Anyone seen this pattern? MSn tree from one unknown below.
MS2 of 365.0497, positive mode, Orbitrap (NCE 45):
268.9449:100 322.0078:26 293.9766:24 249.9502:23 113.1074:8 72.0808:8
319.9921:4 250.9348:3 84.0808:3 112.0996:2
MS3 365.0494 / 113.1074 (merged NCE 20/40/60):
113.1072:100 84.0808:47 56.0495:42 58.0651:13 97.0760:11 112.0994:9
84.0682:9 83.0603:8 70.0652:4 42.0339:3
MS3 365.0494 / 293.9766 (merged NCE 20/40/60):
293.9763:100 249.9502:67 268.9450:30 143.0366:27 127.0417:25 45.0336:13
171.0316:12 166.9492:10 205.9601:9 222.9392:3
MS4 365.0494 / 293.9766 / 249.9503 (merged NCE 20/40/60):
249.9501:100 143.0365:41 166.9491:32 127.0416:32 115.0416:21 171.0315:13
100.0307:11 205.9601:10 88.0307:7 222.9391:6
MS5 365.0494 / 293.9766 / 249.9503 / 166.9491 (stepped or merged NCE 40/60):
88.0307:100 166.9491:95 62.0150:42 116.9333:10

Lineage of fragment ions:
C16H18BrN2O3+, minus C10H5BrO3 gives C6H13N2+
C16H18BrN2O3+, minus C4H9N gives C12H9BrNO3+, minus C2H4O gives C10H5BrNO2+
ADDUCT	[M+H]+
FORMULA	C16H17BrN2O3
SMILES	c1cc(Br)cc2cc(C(=O)N3CCN(CC)CC3)c(=O)oc12
